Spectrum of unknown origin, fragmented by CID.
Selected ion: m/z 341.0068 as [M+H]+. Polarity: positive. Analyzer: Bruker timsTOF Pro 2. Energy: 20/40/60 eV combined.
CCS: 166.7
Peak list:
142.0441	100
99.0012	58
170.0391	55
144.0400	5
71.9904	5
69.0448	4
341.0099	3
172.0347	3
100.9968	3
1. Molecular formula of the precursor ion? C12H14BrN4OS+
2. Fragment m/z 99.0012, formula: C3H3N2S+
3. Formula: C12H13BrN4OS
4. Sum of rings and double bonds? 8
5. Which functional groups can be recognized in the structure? amide, aniline nitrogen, benzene ring, aryl bromide
6. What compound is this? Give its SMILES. Cc1nnc(N(C)CC(=O)Nc2ccccc2Br)s1
